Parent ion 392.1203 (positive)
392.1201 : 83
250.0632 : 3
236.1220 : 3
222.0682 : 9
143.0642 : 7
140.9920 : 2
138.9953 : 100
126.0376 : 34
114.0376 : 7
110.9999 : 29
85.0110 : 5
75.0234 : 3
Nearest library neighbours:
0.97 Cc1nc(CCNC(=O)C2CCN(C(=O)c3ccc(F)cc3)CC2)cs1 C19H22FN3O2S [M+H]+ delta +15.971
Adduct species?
[M+H]+
Possible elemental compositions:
C19H22ClN3O2S (+2.3 ppm), C15H20F3N5S2 (+4.6 ppm), C20H14F5N3 (+5.7 ppm), C17H13F4N7 (-9.8 ppm); 141 CHNOPSFCl formulas within 10 ppm
Formula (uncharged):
C19H22ClN3O2S
Ion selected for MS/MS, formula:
C19H23ClN3O2S+
Determine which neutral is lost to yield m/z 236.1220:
C7H5ClO2
What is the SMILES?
Cc1nc(CCNC(=O)C2CCN(C(=O)c3ccc(Cl)cc3)CC2)cs1
Which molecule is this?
1-(4-chlorobenzoyl)-N-[2-(2-methyl-1,3-thiazol-4-yl)ethyl]piperidine-4-carboxamide
Instrument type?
Bruker timsTOF Pro 2
Which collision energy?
20/40/60 eV combined
CCS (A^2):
185.3
